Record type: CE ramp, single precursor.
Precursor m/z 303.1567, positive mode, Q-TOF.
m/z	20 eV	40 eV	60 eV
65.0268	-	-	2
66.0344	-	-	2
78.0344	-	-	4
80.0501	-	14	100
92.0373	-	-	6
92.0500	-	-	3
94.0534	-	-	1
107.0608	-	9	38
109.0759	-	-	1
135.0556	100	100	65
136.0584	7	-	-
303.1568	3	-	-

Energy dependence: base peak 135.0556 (C7H7N2O+) at low CE -> 80.0501 (C5H6N+) at high CE.
- Which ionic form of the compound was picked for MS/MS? [M+H]+
- Identify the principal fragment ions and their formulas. 135.0556 C7H7N2O+, 107.0608 C6H7N2+, 80.0501 C5H6N+
- Anyone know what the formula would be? C14H18N6O2
- Can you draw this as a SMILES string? CNc1ccc(C(=O)N2CCCCC2c2nc(=O)[nH][nH]2)cn1
